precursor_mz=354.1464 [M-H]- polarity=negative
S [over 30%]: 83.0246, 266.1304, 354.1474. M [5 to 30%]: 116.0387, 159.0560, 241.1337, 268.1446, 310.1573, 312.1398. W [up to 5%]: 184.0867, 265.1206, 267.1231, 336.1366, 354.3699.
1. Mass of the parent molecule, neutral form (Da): 355.1532
2. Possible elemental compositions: C19H21N3O4 (+1.3 ppm), C17H23F2N3OS (+1.9 ppm), C15H28F2NO2PS (-2.7 ppm), C14H22ClN7O2 (+3.7 ppm); 60 CHNOPSFCl formulas within 10 ppm
3. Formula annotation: C19H21N3O4
4. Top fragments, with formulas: 268.1446 C16H18N3O-, 266.1304 C16H16N3O-, 83.0246 C3H3N2O-
5. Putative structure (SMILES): Cc1nc(-c2cccc(C(=O)N3C(C(=O)O)CC4CCCCC43)c2)no1
6. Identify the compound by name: 1-[3-(5-methyl-1,2,4-oxadiazol-3-yl)benzoyl]-octahydro-1H-indole-2-carboxylic acid
7. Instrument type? Bruker timsTOF Pro 2
8. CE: 20/40/60 eV combined
9. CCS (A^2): 195.8
